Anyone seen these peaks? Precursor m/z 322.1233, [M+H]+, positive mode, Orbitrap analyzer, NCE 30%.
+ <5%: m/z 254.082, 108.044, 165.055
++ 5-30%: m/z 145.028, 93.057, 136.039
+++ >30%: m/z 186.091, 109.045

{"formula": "C20H16FNO2", "smiles": "Fc1cccc(CC(=O)Nc2ccccc2Oc2ccccc2)c1"}
